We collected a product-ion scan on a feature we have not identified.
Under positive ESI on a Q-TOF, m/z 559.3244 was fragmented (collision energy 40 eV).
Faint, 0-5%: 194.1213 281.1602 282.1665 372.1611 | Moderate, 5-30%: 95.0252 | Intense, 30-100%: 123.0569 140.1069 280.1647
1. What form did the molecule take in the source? [2M+H]+
2. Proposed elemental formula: C14H21N3O3
3. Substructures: carboxylic acid; amide; piperidine; pyrazole
4. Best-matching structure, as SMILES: CCn1cc(C(=O)N2CCCCC2CCC(=O)O)cn1
5. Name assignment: 3-[1-(1-ethyl-1H-pyrazole-4-carbonyl)piperidin-2-yl]propanoic acid
